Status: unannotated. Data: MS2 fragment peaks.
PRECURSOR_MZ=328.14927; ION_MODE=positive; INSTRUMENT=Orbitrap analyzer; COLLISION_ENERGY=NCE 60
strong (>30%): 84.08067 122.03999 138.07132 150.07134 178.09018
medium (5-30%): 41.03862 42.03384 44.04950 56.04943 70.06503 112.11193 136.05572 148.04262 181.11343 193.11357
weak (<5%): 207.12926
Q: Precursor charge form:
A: [M+H]+
Q: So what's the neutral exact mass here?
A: 327.1417
Q: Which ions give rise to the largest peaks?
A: 193.11357 C11H14FN2+, 150.07134 C9H9FN+, 148.04262 C5H10NO2S+, 138.07132 C8H9FN+, 122.03999 C7H5FN+, 84.08067 C5H10N+, 70.06503 C4H8N+, 56.04943 C3H6N+
Q: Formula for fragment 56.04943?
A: C3H6N+
Q: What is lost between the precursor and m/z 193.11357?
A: C4H9NO2S
Q: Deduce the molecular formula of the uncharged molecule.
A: C15H22FN3O2S
Q: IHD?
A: 6
Q: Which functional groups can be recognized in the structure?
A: tertiary amine; aniline nitrogen; sulfonamide; benzene ring; piperazine; aryl fluoride
Q: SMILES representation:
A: O=S(=O)(NCCN1CCN(c2ccc(F)cc2)CC1)C1CC1
